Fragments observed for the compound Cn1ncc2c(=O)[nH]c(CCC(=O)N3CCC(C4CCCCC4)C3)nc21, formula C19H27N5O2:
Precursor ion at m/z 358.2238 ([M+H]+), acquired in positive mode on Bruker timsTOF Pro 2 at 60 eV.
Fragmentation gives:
+++ (> 30 %): 124.051, 177.078
++ (5–30 %): 136.051, 154.159, 159.067, 205.072
+ (≤ 5 %): 81.070, 95.086, 123.067, 132.055, 133.052
